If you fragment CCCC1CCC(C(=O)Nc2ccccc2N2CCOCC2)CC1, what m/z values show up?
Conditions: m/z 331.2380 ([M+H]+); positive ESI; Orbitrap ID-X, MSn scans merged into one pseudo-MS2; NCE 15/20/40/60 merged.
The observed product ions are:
331.2381	100	C20H31N2O2+
69.0695	58	C5H9+
83.0852	18	C6H11+
125.1323	10	C9H17+
55.0540	8	C4H7+
57.0696	8	C4H9+
179.1179	4	C10H15N2O+
313.2275	3	C20H29N2O+
188.0943	3	C11H12N2O+
